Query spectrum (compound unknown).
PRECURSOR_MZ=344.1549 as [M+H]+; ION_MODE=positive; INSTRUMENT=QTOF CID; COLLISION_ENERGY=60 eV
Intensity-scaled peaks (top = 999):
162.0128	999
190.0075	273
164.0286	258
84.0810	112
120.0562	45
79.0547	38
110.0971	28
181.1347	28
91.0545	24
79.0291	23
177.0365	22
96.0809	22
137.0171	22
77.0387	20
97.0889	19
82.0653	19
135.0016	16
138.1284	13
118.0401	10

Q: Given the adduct [M+H]+, what is the neutral mass? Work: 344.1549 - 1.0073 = 343.1476 Da.
My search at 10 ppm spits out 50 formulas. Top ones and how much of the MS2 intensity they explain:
C17H21N5OS +2.7 ppm, 100%
C14H19F2N5O3 +5.9 ppm, 100%
C19H22ClN3O +7.2 ppm, 100%
Candidates C17H21N5OS and C14H19F2N5O3 explain the spectrum equally; C17H21N5OS is correct (+2.7 ppm, RDBE 10).
Peak-by-peak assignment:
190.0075 C8H4N3OS+, loss of C9H18N2
164.0286 C7H6N3S+, loss of C10H16N2O
162.0128 C7H4N3S+, loss of C10H18N2O
84.0810 C5H10N+, loss of C12H12N4OS
79.0547 C6H7+, loss of C11H15N5OS
Structure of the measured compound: 1-methyl-1'-[2-(pyrimidin-2-yl)-1,3-thiazole-5-carbonyl]-2,2'-bipyrrolidine, C17H21N5OS, c1ccnc(-c2ncc(C(=O)N3CCCC3C3CCCN3C)s2)n1.
